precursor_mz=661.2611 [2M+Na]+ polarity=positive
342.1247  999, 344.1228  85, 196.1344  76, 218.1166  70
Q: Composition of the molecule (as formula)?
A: C16H21N3O2S
Q: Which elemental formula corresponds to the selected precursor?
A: C32H42N6NaO4S2+
Q: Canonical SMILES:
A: CC1CCCC(C)N1C(=O)CCc1nc(-c2ccsc2)no1
Q: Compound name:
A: 1-[(2R,6S)-2,6-dimethylpiperidin-1-yl]-3-[3-(thiophen-3-yl)-1,2,4-oxadiazol-5-yl]propan-1-one
Q: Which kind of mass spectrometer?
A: Bruker timsTOF Pro 2
Q: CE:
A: stepped 20/40/60 eV
Q: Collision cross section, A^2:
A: 244.5
